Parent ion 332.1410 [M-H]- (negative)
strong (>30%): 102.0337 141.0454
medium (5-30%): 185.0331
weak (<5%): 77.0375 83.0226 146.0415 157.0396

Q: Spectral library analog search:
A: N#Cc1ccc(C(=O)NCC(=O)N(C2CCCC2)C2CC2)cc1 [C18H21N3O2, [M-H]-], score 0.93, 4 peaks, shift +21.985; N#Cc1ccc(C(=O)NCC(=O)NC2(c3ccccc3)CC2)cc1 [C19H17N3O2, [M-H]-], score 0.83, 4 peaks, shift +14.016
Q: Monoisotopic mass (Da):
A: 333.1477
Q: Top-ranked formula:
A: C20H19N3O2
Q: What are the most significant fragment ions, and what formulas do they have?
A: 185.0331 C10H5N2O2-; 157.0396 C9H5N2O-; 141.0454 C9H5N2-; 102.0337 C7H4N-
Q: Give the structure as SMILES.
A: C1(c2ccccc2)CCCN1C(=O)CNC(=O)c1ccc(C#N)cc1
Q: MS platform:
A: Bruker timsTOF Pro 2
Q: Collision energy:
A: 40 eV
Q: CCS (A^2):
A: 185.9
